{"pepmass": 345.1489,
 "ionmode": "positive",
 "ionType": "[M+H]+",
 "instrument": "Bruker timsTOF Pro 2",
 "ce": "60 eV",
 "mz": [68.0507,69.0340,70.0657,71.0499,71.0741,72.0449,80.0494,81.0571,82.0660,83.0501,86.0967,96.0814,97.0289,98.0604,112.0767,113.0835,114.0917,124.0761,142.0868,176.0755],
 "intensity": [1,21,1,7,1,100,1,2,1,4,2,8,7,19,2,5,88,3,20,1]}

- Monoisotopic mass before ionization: 344.1406
- Assign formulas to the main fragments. 142.0868 C7H12NO2+; 114.0917 C6H12NO+; 98.0604 C5H8NO+; 72.0449 C3H6NO+; 69.0340 C4H5O+
- Loss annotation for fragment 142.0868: C8H13NO3S
- What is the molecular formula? C15H24N2O5S
- Proposed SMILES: CN(C)C(=O)C1CCC(C(=O)N(C2CC2)C2CCS(=O)(=O)C2)O1
